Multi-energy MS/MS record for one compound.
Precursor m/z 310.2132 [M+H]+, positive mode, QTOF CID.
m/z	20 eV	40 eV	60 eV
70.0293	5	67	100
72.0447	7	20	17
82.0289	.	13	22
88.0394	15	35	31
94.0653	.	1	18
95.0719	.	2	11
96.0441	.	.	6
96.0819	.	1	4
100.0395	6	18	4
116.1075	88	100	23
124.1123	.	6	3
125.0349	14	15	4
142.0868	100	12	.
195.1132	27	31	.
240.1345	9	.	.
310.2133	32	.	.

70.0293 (C3H4NO+) becomes the base peak at high energy, while 142.0868 (C7H12NO2+) holds that role at low energy.
Q: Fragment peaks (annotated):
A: 195.1132 C10H15N2O2+; 142.0868 C7H12NO2+; 125.0349 C5H5N2O2+; 116.1075 C6H14NO+; 100.0395 C4H6NO2+; 95.0719 C6H9N+; 94.0653 C6H8N+; 88.0394 C3H6NO2+
Q: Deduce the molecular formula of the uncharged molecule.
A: C16H27N3O3
Q: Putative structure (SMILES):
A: CCC(CC)c1cc(CNC(=O)N2CCOCC2CC)on1
